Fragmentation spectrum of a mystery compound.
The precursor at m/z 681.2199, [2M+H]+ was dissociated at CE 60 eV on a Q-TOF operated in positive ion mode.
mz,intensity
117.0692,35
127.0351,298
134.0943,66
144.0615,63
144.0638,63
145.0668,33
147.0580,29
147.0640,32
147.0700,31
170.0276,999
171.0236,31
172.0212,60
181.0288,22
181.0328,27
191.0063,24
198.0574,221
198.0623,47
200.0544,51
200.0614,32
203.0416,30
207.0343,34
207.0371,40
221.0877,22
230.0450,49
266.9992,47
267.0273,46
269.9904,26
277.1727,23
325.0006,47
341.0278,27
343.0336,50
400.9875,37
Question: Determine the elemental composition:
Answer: C16H18F2N2O2S
Question: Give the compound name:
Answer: 3-(1-{[(2,5-difluorophenyl)methyl]amino}propyl)benzene-1-sulfonamide
Question: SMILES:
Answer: N(Cc1cc(F)ccc1F)C(CC)c1cccc(S(N)(=O)=O)c1
